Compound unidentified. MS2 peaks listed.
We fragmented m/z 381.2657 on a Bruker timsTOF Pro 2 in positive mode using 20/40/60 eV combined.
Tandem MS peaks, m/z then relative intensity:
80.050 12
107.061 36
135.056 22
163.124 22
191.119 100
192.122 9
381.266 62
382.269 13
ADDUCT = [M+H]+
NEUTRAL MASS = 380.2576
PRECURSOR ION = C23H33N4O+
FRAGMENTS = 191.119 C11H15N2O+; 163.124 C10H15N2+; 107.061 C6H7N2+
FORMULA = C23H32N4O
RDBE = 10
GROUPS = amide; tertiary amine; benzene ring; pyrazole
SMILES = CC(C)Cn1ncc(C(=O)N2CCCN(Cc3ccccc3)CC2)c1C1CC1
